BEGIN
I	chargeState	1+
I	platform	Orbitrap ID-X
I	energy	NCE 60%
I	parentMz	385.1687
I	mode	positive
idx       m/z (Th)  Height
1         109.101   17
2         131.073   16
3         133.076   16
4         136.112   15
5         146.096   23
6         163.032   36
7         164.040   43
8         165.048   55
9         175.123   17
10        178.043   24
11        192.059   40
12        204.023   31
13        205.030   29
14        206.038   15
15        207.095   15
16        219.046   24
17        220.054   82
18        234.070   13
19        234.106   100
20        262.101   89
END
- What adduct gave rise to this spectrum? [M+H]+
- Elemental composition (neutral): C20H24N4O2S
- Please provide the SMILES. CC1(C)C2CCC1(C)c1nc(SCC(=O)Nc3ccccc3OC)nnc12
